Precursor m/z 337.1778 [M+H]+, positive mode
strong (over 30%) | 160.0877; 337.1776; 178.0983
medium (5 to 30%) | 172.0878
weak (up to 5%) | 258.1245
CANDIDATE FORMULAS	C18H20N6O (+2.0 ppm), C14H28N2O5S (-4.1 ppm), C23H22F2 (+4.7 ppm), C14H25F5O3 (-5.5 ppm); 41 CHNOPSFCl formulas within 10 ppm
FORMULA	C18H20N6O
FRAGMENTS	178.0983 C9H12N3O+; 172.0878 C10H10N3+; 160.0877 C9H10N3+
SMILES	c1(C(=O)N(C)C)ccnc(NCc2cn(C)nc2-c2ccncc2)c1
INSTRUMENT	Bruker timsTOF Pro 2
COLLISION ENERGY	20 eV
CCS	174.1
